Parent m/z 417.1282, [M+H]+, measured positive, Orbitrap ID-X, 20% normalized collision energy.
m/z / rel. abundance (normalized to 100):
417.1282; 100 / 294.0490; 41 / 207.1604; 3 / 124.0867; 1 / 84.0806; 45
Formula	C20H25BrN4O
Smiles	Cc1cnc(N(C)C2CCCN(C(=O)CCc3ccccc3Br)C2)nc1
Name	3-(2-bromophenyl)-1-{3-[methyl(5-methylpyrimidin-2-yl)amino]piperidin-1-yl}propan-1-one
